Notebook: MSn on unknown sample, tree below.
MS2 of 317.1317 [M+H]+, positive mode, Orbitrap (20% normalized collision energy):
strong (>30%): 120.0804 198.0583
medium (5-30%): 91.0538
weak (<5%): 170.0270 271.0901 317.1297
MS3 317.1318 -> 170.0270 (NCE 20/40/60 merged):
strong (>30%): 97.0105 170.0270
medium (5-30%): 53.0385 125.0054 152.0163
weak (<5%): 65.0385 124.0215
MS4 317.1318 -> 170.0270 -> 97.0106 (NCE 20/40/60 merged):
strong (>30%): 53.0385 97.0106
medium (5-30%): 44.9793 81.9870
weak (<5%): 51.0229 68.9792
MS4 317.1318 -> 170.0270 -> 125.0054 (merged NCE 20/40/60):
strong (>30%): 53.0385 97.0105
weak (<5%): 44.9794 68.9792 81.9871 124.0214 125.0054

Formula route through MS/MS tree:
C17H21N2O2S+ -(C10H13N)-> C7H8NO2S+ -(CH3NO)-> C6H5OS+
Q: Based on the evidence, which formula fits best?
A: C17H20N2O2S
Q: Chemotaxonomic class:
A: Organoheterocyclic compounds / Thienopyridines
Q: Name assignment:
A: Tinoridine
Q: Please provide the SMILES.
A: CCOC(=O)c1c(N)sc2c1CCN(Cc1ccccc1)C2
